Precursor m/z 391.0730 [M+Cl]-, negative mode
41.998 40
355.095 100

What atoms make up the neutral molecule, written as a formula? C18H17ClN4O2. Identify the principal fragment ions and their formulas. 355.095 C18H16ClN4O2-; 41.998 CNO-. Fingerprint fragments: 41.998 = cyanate. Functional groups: amide, methoxy, benzene ring, pyridine, aryl chloride. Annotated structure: COc1cc2c(NC(C)c3ccccn3)c(C(N)=O)cnc2cc1Cl. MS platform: Orbitrap ID-X, MSn scans merged into one pseudo-MS2. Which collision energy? NCE 15/20/40/60 merged.
